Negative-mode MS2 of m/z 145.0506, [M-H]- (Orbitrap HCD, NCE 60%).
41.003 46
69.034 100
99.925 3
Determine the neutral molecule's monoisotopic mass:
146.0579
Based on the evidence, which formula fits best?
C6H10O4
Compute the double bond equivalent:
2
functional_groups:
carboxylic acid, alcohol
Canonical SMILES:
O=C(O)C1(O)CCOCC1
Library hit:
4-hydroxyoxane-4-carboxylic acid
